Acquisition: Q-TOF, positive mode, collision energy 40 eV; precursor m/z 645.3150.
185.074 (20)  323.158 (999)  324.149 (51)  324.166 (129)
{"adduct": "[2M+H]+", "formula": "C17H18N6O"}
